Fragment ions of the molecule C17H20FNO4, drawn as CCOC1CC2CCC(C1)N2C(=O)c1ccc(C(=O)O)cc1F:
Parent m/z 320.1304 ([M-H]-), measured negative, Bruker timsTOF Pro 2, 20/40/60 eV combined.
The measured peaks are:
118.030:2[C7H4NO-] 181.054:2[C12H7NO-] 182.061:2[C12H8NO-] 210.093:8[C14H12NO-] 228.103:3[C14H14NO2-] 256.135:19[C16H18NO2-] 276.141:100[C16H19FNO2-] 320.131:50[C17H19FNO4-]
Collision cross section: 186.7
